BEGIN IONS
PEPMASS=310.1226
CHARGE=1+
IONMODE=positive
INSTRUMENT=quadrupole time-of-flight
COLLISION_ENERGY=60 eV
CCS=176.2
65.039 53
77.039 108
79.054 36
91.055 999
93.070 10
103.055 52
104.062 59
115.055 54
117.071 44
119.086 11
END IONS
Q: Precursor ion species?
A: [M+H]+
Q: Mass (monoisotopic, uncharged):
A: 309.1147
Q: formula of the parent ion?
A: C14H20N3O3S+
Q: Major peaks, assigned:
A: 117.071 C9H9+, 104.062 C8H8+, 103.055 C8H7+, 91.055 C7H7+, 79.054 C6H7+, 77.039 C6H5+
Q: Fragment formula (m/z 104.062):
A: C8H8+
Q: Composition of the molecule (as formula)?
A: C14H19N3O3S
Q: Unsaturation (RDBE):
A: 7
Q: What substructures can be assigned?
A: sulfonamide; benzene ring
Q: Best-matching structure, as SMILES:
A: CCCc1ccc(S(=O)(=O)Nc2nnc(CCC)o2)cc1
